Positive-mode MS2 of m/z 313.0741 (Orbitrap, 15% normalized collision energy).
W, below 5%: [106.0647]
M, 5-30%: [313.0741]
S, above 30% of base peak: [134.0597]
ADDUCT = [M+H]+
FORMULA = C17H13ClN2O2
PRECURSOR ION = C17H14ClN2O2+
FRAGMENTS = 134.0597 C8H8NO+
GROUPS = carbamate, benzene ring, pyridine, aryl chloride
SMILES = CN(C(=O)Oc1ccnc2cc(Cl)ccc12)c1ccccc1
